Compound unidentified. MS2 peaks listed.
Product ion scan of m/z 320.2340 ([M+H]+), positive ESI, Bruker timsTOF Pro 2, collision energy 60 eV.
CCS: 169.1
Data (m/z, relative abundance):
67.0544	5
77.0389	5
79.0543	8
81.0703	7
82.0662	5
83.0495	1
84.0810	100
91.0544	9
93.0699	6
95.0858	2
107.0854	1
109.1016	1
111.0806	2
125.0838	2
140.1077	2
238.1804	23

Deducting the [M+H]+ adduct from the precursor gives 320.2340 - 1.0073 = 319.2267 Da.
For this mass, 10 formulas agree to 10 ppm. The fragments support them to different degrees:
C11H29N9S +0.2 ppm, 91%
C18H29N3O2 +2.3 ppm, 100%
C11H26FN9O +7.2 ppm, 92%
C16H28F3N3 +10.0 ppm, 90%
Looks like C18H29N3O2 is the answer: fragments fit, +2.3 ppm, RDBE 6.
MS2 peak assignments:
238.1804 C14H24NO2+, loss of C4H6N2
93.0699 C7H9+, loss of C11H21N3O2
91.0544 C7H7+, loss of C11H23N3O2
84.0810 C5H10N+, loss of C13H20N2O2
82.0662 C5H8N+, loss of C13H22N2O2
81.0703 C6H9+, loss of C12H21N3O2
79.0543 C6H7+, loss of C12H23N3O2
77.0389 C6H5+, loss of C12H25N3O2
67.0544 C5H7+, loss of C13H23N3O2
Substructures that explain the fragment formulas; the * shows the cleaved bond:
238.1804 *CC1CCCN1C(=O)CCCC1CCOCC1
84.0810 *CC1CCCN1*
82.0662 *CC1CCCN1*
Our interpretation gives 1-{2-[(2-methyl-1H-imidazol-1-yl)methyl]pyrrolidin-1-yl}-4-(oxan-4-yl)butan-1-one (C18H29N3O2): n1ccn(CC2CCCN2C(=O)CCCC2CCOCC2)c1C
